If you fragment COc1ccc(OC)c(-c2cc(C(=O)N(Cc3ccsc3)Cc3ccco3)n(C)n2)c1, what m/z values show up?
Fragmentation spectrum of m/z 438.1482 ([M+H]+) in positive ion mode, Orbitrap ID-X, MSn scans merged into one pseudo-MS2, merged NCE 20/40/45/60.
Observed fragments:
tall (above 30% of base peak): 438.148 [C23H24N3O4S+]
medium (5-30%): 44.979, 81.033 [C5H5O+], 97.010 [C5H5S+], 159.055, 162.055, 217.097 [C12H13N2O2+], 245.092 [C13H13N2O3+]
